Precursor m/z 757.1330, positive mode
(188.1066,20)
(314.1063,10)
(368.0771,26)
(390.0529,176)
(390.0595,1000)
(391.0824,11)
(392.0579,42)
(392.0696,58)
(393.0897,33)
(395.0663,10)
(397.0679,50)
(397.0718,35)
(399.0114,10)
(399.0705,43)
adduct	[2M+Na]+
formula	C14H16F3NO5S
smiles	O=C(O)C1CCC(NS(=O)(=O)c2ccccc2OC(F)(F)F)CC1
name	4-[2-(trifluoromethoxy)benzenesulfonamido]cyclohexane-1-carboxylic acid
instrument	Bruker timsTOF Pro 2
collision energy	20/40/60 eV combined
ccs	245.6
